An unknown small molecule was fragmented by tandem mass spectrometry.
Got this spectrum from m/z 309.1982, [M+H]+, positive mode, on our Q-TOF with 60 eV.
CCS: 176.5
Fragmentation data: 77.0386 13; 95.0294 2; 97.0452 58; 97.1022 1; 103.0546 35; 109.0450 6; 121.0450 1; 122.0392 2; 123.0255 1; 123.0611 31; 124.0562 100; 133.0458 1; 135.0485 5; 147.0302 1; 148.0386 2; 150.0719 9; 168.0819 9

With [M+H]+ as the ion type, we get M = 309.1982 - 1.0073 = 308.1909.
My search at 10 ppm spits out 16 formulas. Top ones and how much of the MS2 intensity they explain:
C17H25FN2O2 +3.0 ppm, 94%
C10H22F2N8O +8.0 ppm, 24%
C12H23F3N6 -8.8 ppm, 23%
Fragment-based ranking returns C17H25FN2O2; error = +3.0 ppm, RDBE = 6.
So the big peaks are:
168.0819 C9H11FNO+, loss of C8H15NO
150.0719 C9H9FN+, loss of C8H17NO2
135.0485 C8H6FN+, loss of C9H20NO2
124.0562 C7H7FN+, loss of C10H19NO2
123.0611 C8H8F+, loss of C9H18N2O2
109.0450 C7H6F+, loss of C10H20N2O2; fluorobenzyl
97.0452 C6H6F+, loss of C11H20N2O2
77.0386 C6H5+, loss of C11H21FN2O2; phenyl
Fragment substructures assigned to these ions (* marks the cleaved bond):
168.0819 *OCCNC(*)c1ccc(F)cc1
150.0719 *CCNC(*)c1ccc(F)cc1
135.0485 *CNC(*)c1ccc(F)cc1
124.0562 *NC(*)c1ccc(F)cc1
We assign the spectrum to 2-(4-fluorophenyl)-2-({2-[(2-methylcyclohexyl)oxy]ethyl}amino)acetamide, formula C17H25FN2O2, SMILES CC1CCCCC1OCCNC(C(N)=O)c1ccc(F)cc1.
